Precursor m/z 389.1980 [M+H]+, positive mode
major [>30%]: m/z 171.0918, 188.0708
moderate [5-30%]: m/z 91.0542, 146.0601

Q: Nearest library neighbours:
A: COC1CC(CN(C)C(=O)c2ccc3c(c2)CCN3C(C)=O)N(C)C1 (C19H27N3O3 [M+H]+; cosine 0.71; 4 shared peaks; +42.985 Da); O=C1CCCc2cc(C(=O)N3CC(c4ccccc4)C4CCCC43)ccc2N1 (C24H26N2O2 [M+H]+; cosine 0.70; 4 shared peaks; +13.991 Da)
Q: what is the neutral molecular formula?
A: C23H24N4O2
Q: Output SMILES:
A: CC(=O)N1CCc2cc(C(=O)N(C)Cc3nccn3Cc3ccccc3)ccc21
Q: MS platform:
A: Orbitrap ID-X
Q: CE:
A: NCE 30%
